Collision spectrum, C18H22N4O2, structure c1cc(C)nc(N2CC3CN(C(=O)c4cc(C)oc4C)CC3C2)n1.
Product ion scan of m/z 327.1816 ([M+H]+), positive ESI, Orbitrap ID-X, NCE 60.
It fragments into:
43.0177 6
53.0383 5 C4H5+
81.0331 14 C5H5O+
123.0436 100 C7H7O2+
